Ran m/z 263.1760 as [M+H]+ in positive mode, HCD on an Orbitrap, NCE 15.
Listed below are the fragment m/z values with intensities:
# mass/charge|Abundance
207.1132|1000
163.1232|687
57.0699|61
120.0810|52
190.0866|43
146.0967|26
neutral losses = C4H8 (butene) to 207.1132; C5H8O2 (C5H8O2 (Boc group as isobutene + CO2)) to 163.1232
formula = C15H22N2O2
smiles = CC(C)(C)OC(=O)N1CCNC(c2ccccc2)C1
